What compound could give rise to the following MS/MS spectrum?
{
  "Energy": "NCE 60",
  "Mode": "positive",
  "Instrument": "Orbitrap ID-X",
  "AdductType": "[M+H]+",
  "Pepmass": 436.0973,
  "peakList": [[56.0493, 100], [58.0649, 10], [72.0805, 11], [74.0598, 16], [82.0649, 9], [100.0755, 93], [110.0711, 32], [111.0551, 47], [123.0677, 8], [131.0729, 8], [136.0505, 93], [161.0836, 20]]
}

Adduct [M+H]+ -> M = 436.0973 - 1.0073 = 435.0900 Da
Elemental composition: C18H22BrN5O3, -1.3 ppm, RDBE 10.
Fragment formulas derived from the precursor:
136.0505 C6H6N3O+, loss of C12H17BrN2O2
110.0711 C5H8N3+, loss of C13H15BrN2O3
100.0755 C5H10NO+, loss of C13H13BrN4O2
74.0598 C3H8NO+, loss of C15H15BrN4O2
56.0493 C3H6N+, loss of C15H17BrN4O3
Observed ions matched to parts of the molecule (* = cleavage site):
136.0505 *C(=O)Nc1cnc(C)cn1
110.0711 *Nc1cnc(C)cn1
100.0755 *CC1CNCCO1
74.0598 *CNCCO*
On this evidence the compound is Rabusertib (C18H22BrN5O3), SMILES Cc1cc(OCC2CNCCO2)c(NC(=O)Nc2cnc(C)cn2)cc1Br.
